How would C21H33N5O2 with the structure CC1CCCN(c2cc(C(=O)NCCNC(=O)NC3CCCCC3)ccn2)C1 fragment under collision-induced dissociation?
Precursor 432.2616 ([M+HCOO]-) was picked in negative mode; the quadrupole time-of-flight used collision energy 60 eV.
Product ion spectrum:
mz	Intensity
85.041	45
175.125	1000
261.173	239
